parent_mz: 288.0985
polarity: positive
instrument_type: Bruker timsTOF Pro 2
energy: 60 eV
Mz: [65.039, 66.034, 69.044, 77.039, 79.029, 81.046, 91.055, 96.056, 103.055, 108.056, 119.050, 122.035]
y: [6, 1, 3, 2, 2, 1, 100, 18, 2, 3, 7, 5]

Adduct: [M+H]+
Neutral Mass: 287.0906
Candidate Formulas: C14H13N3O4 (+2.2 ppm), C12H18NO5P (-3.6 ppm), C12H18FN3S2 (-4.9 ppm), C8H18ClN3O6 (+9.8 ppm); 35 CHNOPSFCl formulas within 10 ppm
Formula: C14H13N3O4
Fragments: 122.035 C5H4N3O+, 119.050 C8H7O+, 96.056 C4H6N3+, 91.055 C7H7+, 65.039 C5H5+
Diagnostic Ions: 91.055 = benzyl/tropylium, 77.039 = phenyl
Rdbe: 10
Smiles: O=C(O)Cn1ccc(NC(=O)C2COc3ccccc32)n1
